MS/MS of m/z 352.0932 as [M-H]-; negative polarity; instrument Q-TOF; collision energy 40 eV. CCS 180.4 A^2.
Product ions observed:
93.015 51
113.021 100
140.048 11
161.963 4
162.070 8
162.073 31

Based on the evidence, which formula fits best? C16H17F2N3O2S. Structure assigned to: 2,6-difluoro-N-[1-(pyridin-2-yl)piperidin-4-yl]benzene-1-sulfonamide. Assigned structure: c1(N2CCC(NS(=O)(=O)c3c(F)cccc3F)CC2)ccccn1.
